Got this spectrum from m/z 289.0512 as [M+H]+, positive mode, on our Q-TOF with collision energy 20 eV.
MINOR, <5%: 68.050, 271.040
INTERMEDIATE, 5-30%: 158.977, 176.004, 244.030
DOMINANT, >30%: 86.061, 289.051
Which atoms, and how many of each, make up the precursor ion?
C12H15Cl2N2O2+
Give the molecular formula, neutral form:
C12H14Cl2N2O2
Degrees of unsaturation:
6
Functional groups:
amide; alcohol; secondary amine; benzene ring; pyrrolidine; aryl chloride
SMILES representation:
O=C(NCc1ccc(Cl)cc1Cl)C1CC(O)CN1
